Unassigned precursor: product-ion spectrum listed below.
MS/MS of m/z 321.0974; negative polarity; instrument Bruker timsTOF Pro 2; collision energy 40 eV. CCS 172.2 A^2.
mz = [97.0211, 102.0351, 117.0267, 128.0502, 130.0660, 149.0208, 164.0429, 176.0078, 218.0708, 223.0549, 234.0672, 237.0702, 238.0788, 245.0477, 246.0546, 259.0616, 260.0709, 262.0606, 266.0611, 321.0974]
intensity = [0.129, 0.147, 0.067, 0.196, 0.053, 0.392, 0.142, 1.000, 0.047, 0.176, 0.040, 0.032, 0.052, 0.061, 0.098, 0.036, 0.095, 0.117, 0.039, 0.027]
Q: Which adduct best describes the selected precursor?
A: [M-H]-
Q: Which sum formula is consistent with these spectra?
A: C15H13F3N4O
Q: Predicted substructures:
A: amide; nitrile; benzene ring; pyrazole; trifluoromethyl
Q: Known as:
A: 3-(4-cyanophenyl)-N-[1-methyl-5-(trifluoromethyl)-1H-pyrazol-4-yl]propanamide
Q: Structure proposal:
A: Cn1ncc(NC(=O)CCc2ccc(C#N)cc2)c1C(F)(F)F
